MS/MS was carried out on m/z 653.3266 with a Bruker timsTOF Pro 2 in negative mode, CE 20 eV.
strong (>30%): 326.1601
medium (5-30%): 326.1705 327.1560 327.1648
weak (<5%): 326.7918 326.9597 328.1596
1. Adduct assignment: [2M-H]-
2. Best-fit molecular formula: C15H20F3N5
3. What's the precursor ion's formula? C30H39F6N10-
4. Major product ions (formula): 326.1601 C15H19F3N5-
